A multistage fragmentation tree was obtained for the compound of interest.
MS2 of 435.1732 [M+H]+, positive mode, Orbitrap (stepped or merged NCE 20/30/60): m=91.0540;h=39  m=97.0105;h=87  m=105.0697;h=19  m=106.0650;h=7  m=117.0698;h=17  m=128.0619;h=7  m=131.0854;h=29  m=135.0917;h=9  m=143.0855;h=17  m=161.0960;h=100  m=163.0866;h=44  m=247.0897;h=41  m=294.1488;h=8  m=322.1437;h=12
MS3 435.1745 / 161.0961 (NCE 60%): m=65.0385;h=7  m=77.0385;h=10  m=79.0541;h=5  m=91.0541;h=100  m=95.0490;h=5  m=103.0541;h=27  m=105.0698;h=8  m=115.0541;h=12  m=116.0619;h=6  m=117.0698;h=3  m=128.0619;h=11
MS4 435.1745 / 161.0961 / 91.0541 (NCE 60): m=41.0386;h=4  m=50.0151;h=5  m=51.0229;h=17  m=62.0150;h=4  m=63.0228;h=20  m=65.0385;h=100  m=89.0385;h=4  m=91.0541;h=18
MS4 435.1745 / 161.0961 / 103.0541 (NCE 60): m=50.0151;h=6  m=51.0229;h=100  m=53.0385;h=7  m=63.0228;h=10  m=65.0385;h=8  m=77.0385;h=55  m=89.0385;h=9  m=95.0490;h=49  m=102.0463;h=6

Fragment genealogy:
C25H27N2O3S+, minus C14H14N2O2S gives C11H13O+, minus C4H6O gives C7H7+
C25H27N2O3S+, minus C14H14N2O2S gives C11H13O+, minus C3H6O gives C8H7+
Question: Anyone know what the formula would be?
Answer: C25H26N2O3S
Question: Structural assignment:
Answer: O=C(Cc1ccc(NC(=O)C2(c3ccccc3)CCOCC2)cc1)NCc1cccs1
